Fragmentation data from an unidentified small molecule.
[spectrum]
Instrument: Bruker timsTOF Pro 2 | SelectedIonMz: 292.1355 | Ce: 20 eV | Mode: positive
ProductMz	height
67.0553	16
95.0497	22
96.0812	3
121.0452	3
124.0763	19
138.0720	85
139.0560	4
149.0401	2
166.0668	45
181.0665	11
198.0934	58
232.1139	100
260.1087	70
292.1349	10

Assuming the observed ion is [M+H]+, M is 292.1355 - 1.0073 = 291.1282 Da.
21 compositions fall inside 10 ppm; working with C16H18FNO3 (+4.0 ppm; RDBE 8).
Fragment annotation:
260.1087 C15H15FNO2+, loss of methanol (CH4O)
232.1139 C14H15FNO+, loss of C2H4O2
198.0934 C10H13FNO2+, loss of C6H6O
166.0668 C9H9FNO+, loss of C7H10O2
138.0720 C8H9FN+, loss of C8H10O3
95.0497 C6H7O+, loss of C10H12FNO2
67.0553 C5H7+, loss of C11H12FNO3
Structure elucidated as COC(=O)C(CNC(=O)C1CC=CC1)c1ccc(F)cc1; its formula is C16H18FNO3.
